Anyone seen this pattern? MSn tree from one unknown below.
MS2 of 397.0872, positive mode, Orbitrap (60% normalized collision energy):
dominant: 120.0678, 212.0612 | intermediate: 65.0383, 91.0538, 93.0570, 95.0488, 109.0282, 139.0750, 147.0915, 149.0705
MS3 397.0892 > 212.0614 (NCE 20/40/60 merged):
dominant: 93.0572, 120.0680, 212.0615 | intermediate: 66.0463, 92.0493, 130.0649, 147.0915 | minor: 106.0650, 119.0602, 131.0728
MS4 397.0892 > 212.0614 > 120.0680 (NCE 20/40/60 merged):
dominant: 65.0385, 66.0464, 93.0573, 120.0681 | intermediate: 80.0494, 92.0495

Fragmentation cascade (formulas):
C17H21N2O5S2+ -(C8H9O3S)-> C9H12N2O2S+ -(C2H4O2S)-> C7H8N2+
Precursor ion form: [M+H]+. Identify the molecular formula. C17H20N2O5S2. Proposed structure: CCOc1ccc(S(=O)(=O)Nc2cccc(N3CCCS3(=O)=O)c2)cc1.
